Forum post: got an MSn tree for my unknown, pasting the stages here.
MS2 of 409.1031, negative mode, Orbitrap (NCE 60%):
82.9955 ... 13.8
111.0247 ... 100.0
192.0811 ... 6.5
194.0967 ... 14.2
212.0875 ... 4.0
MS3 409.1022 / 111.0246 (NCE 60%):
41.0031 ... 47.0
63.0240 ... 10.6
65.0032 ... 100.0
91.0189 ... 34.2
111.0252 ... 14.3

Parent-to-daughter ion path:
C22H18FN2O3S-, minus C13H15FN2O3S gives C9H3-
adduct	[M-H]-
formula	C22H19FN2O3S
smiles	O=C(COc1ccccc1F)Nc1ccc2c(c1)CN(C(=O)c1cccs1)CC2
